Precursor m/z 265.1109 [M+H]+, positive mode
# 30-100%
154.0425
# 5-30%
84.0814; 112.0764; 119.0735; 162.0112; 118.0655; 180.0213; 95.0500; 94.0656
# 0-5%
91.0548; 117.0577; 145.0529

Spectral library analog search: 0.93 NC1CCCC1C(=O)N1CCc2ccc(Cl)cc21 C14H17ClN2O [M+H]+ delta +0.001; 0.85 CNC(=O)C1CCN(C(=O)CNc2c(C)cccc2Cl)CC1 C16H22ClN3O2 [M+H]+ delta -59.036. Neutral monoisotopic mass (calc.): 264.1029. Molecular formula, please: C14H17ClN2O. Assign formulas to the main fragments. 180.0213 C9H7ClNO+, 162.0112 C9H5ClN+, 154.0425 C8H9ClN+, 119.0735 C8H9N+, 118.0655 C8H8N+, 112.0764 C6H10NO+, 95.0500 C6H7O+, 84.0814 C5H10N+. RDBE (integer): 7. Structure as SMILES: NC1CCCC1C(=O)N1CCc2c(Cl)cccc21. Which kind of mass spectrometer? Bruker timsTOF Pro 2. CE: 40 eV. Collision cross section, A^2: 162.2.
